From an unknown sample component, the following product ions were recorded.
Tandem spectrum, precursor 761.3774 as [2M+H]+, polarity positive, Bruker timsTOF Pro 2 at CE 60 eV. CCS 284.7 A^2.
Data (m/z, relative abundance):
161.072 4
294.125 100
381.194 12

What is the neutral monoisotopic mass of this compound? 380.1848. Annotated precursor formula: C42H49N8O6+. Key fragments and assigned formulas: 381.194 C21H25N4O3+, 294.125 C17H16N3O2+, 161.072 C9H9N2O+. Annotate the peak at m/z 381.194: C21H25N4O3+. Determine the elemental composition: C21H24N4O3. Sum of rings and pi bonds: 12. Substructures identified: amide, benzene ring, pyridine, morpholine. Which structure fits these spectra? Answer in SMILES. O1CCN(C(=O)c2ccc(C)c(NC(=O)c3ccc(NC4CC4)nc3)c2)CC1. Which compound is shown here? 6-(cyclopropylamino)-N-[2-methyl-5-(morpholine-4-carbonyl)phenyl]pyridine-3-carboxamide.
